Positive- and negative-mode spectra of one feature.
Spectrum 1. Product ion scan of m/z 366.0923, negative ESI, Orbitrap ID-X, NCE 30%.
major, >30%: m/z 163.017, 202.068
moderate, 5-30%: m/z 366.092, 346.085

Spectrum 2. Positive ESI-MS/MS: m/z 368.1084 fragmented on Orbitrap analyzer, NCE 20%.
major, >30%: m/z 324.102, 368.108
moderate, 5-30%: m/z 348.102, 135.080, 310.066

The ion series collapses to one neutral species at 367.0996 from 366.0923 as [M-H]-; 367.1011 from 368.1084 as [M+H]+.
Candidate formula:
C17H14BF4NO3
Assign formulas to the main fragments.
from the [M-H]- precursor, 346.085 C17H12BF3NO3-
Name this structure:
Acoziborole
Putative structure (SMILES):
c12cc(NC(=O)c3ccc(F)cc3C(F)(F)F)ccc1C(C)(C)OB2O
